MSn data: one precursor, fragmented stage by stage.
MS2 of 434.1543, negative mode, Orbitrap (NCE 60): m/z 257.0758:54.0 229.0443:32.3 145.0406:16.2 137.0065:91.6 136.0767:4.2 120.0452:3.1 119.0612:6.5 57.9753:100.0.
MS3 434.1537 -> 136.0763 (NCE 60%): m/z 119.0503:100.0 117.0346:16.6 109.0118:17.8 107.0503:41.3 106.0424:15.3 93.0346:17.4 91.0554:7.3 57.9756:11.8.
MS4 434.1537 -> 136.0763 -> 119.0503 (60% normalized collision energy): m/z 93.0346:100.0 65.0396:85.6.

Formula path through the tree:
C24H24N3O3S- -(C16H14N2O2S)-> C8H10NO- -(H3N)-> C8H7O-
What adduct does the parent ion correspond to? [M-H]-. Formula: C24H25N3O3S. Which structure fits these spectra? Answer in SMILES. c1ccc(CCNC(=O)C2CCCc3sc(NC(=O)c4ccccc4)nc32)c(OC)c1.
